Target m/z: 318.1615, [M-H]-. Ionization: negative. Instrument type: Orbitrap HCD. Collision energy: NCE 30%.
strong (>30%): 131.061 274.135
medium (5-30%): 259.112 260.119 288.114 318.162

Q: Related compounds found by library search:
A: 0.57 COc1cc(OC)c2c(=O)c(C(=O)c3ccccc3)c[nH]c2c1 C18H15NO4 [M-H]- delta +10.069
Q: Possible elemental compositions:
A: C12H23ClFN7 (+0.1 ppm), C14H26ClF4N (-0.7 ppm), C20H21N3O (+1.0 ppm), C8H24F2N7O2P (-2.9 ppm), C19H26ClNO (-4.7 ppm); 12 CHNOPSFCl formulas within 5 ppm
Q: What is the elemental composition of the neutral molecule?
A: C20H21N3O
Q: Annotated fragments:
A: 288.114 C18H14N3O-; 274.135 C18H16N3-; 260.119 C17H14N3-; 131.061 C8H7N2-
Q: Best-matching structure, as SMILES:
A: Cc1[nH]c2ccccc2c1Cc1nc2ccccc2n1CC(C)O
